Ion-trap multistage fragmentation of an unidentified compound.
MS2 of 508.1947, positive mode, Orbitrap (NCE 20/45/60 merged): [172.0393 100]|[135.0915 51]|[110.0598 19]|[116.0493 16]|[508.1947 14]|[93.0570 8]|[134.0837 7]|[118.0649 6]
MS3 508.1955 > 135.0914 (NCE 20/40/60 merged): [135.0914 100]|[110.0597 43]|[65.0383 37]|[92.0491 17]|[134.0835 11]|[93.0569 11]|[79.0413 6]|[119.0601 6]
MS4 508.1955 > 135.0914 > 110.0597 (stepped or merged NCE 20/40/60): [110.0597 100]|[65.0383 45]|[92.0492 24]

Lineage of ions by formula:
C27H25F3N5O2+ -(C19H14F3N3O2)-> C8H11N2+
Question: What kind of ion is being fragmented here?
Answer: [M+H]+
Question: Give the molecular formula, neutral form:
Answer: C27H24F3N5O2
Question: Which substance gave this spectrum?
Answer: SPHINX31
Question: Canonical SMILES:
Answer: O=C(Nc1cc(C(F)(F)F)ccc1N1CCN(Cc2ccccn2)CC1)c1ccc(-c2ccncc2)o1
